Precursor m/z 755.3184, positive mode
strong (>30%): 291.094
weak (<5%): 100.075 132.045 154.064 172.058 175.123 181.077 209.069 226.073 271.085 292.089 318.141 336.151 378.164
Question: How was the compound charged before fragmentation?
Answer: [2M+H]+
Question: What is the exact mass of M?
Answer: 377.1551
Question: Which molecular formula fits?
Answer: C19H21F2N3O3
Question: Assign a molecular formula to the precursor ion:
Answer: C38H43F4N6O6+
Question: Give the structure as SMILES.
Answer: c1(NC(=O)c2ccnc(OCC(F)F)c2)ccccc1CN(CC)C(C)=O
Question: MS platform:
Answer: Bruker timsTOF Pro 2
Question: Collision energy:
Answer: 60 eV
Question: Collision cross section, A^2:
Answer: 274.6
